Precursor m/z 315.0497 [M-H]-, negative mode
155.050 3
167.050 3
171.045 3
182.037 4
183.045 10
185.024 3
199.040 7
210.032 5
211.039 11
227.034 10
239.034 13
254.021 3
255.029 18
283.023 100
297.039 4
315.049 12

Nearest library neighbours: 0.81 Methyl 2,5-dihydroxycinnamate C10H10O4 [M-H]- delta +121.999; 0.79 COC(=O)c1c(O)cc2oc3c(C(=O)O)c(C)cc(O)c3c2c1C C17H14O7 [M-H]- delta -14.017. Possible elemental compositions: C11H21ClO4S2 (0.0 ppm), C15H15F3S2 (+0.8 ppm), C16H12O7 (-4.2 ppm), C12H17ClN4S2 (-4.2 ppm), C12H8N6O5 (+4.3 ppm); 43 CHNOPSFCl formulas within 5 ppm. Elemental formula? C16H12O7. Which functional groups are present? ketone; phenol; methoxy; benzene ring. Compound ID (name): 1,3,6,8-tetrahydroxy-2-(methoxymethyl)anthracene-9,10-dione. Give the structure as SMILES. COCc1c(O)cc2c(c1O)C(=O)c1c(O)cc(O)cc1C2=O. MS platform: Orbitrap ID-X, MSn scans merged into one pseudo-MS2. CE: merged NCE 20/30/40/60.
